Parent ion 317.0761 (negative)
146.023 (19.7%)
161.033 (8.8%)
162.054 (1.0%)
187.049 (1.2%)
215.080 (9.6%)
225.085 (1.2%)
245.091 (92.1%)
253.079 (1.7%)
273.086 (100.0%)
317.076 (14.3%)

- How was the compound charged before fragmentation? [M-H]-
- Formulas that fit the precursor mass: C13H13F3N2O4 (+2.0 ppm), C8H14ClF3N6O2 (+4.7 ppm), C20H15O2P (+7.6 ppm), C10H17F3N2O4S (-8.6 ppm); 74 CHNOPSFCl formulas within 10 ppm
- Deduce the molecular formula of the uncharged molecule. C13H13F3N2O4
- Structure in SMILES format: C(F)(F)(F)c1ccc(C(=O)NC2(C(=O)O)CCOCC2)nc1
- Instrument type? Bruker timsTOF Pro 2
- Which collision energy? 20 eV
- Collision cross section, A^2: 171.5
